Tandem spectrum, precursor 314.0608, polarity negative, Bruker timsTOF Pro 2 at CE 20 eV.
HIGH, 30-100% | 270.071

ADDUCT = [M-H]-
CANDIDATE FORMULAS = C15H13N3O3S (+1.0 ppm), C18H9F4N (+3.1 ppm), C11H17F3NO2PS (+3.5 ppm), C9H15F2N3O5S (-6.3 ppm), C13H12F3N3OS (+8.8 ppm); 62 CHNOPSFCl formulas within 10 ppm
FORMULA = C15H13N3O3S
NEUTRAL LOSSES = CO2 (carbon dioxide) to 270.071
RDBE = 11
SMILES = C(=O)(O)c1cc2cc(NC(=O)c3cnn(CC)c3)ccc2s1
